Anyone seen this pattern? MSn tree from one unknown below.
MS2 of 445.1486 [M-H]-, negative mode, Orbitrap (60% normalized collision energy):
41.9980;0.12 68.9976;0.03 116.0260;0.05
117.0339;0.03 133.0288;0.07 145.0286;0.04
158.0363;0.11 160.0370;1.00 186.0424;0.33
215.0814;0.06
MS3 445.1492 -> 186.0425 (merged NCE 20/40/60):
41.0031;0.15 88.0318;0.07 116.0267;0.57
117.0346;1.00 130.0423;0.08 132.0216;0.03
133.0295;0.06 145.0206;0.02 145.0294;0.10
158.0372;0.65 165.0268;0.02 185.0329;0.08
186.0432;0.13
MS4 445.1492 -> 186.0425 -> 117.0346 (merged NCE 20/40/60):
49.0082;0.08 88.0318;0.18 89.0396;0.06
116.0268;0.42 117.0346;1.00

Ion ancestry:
C22H20F3N4O3- -(C12H14F3N2O)-> C10H6N2O2-
{"formula": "C22H21F3N4O3", "smiles": "CCOc1ccc(-c2ccc(=O)n(CCNC(=O)Nc3ccc(C(F)(F)F)cc3)n2)cc1"}
